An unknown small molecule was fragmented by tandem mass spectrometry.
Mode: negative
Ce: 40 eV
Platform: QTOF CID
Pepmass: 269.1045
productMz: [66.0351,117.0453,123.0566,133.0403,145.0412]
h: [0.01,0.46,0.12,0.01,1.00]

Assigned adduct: [M-H]-. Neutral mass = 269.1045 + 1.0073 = 270.1118 Da.
Accurate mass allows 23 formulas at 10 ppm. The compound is C14H14N4O2 (+0.4 ppm, 10 rings plus double bonds).
Given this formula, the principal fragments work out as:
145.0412 C8H5N2O-, loss of C6H8N2O
123.0566 C6H7N2O-, loss of C8H6N2O
117.0453 C7H5N2-, loss of C7H8N2O2
These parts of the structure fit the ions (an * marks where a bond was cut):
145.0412 *Cc1ccc2[nH]c(=O)[nH]c2c1
123.0566 *NC(=O)c1ccn(C)c1
Identification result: 1-methyl-N-[(2-oxo-2,3-dihydro-1H-1,3-benzodiazol-5-yl)methyl]-1H-pyrrole-3-carboxamide (C14H14N4O2) with SMILES Cn1ccc(C(=O)NCc2ccc3[nH]c(=O)[nH]c3c2)c1.
